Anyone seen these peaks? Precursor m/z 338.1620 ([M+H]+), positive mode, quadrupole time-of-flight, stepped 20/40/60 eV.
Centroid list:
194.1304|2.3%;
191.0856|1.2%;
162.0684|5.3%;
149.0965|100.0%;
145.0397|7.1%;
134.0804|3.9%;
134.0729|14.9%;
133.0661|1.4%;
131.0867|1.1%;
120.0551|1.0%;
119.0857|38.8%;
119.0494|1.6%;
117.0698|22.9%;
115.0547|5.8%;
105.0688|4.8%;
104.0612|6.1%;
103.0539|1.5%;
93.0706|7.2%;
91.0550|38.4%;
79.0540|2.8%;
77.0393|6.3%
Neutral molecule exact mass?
337.1539
Annotate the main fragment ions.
149.0965 C10H13O+, 119.0857 C9H11+, 91.0550 C7H7+
Structurally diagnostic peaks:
91.0550 = benzyl/tropylium, 77.0393 = phenyl
Which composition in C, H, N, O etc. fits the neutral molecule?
C18H19N5O2
Groups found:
amide; methoxy; benzene ring
SMILES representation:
COc1ccc(C)cc1C(C)NC(=O)c1ccccc1-n1cnnn1
What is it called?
N-[1-(2-methoxy-5-methylphenyl)ethyl]-2-(1H-1,2,3,4-tetrazol-1-yl)benzamide
